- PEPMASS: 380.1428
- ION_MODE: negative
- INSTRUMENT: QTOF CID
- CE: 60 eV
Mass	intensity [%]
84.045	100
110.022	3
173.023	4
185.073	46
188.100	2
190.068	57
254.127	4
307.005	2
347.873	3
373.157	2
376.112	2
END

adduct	[M-H]-
neutral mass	381.1489
formula	C21H20FN3O3
fragments	190.068 C11H9FNO-; 84.045 C4H6NO-
smiles	O=C(O)C(c1ccc(F)cc1)N1CCC(c2nc(-c3ccccc3)no2)CC1
